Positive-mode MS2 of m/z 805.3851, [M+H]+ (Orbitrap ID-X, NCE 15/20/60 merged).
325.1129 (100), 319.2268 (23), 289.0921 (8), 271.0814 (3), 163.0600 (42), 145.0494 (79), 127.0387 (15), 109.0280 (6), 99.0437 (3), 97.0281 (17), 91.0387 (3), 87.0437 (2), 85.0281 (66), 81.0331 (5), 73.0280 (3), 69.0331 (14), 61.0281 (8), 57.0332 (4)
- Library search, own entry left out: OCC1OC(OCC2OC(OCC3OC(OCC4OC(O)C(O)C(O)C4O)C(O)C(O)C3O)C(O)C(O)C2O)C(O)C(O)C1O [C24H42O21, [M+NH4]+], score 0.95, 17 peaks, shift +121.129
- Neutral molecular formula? C38H60O18
- Parent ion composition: C38H61O18+
- Major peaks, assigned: 325.1129 C12H21O10+; 319.2268 C20H31O3+; 163.0600 C6H11O5+; 145.0494 C6H9O4+; 127.0387 C6H7O3+; 97.0281 C5H5O2+; 85.0281 C4H5O2+; 69.0331 C4H5O+
- What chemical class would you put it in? Prenol lipids
- Which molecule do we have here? Rebaudioside B
- Please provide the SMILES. C1CC2C(C)(C(=O)O)CCCC2(C)C2CCC3(OC4OC(CO)C(O)C(OC5OC(CO)C(O)C(O)C5O)C4OC4OC(CO)C(O)C(O)C4O)CC12CC3=C
- Typical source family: Asteraceae
